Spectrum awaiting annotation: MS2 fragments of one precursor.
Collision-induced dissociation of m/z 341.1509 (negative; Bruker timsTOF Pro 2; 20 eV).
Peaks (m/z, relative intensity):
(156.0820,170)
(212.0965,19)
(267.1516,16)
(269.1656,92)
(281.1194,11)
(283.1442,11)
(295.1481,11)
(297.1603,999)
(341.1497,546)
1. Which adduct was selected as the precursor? [M-H]-
2. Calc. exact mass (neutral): 342.1580
3. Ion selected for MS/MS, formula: C19H21N2O4-
4. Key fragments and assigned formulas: 297.1603 C18H21N2O2-, 269.1656 C17H21N2O-, 156.0820 C11H10N-
5. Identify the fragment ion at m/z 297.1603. C18H21N2O2-
6. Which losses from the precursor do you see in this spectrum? CO2 (carbon dioxide) to 297.1603
7. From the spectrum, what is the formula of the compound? C19H22N2O4
8. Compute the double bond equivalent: 10
9. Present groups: carboxylic acid; amide; benzene ring; pyridine
10. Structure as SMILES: Cc1ccc2nc(C)c(C(=O)N(CC(=O)O)C3CCOCC3)cc2c1
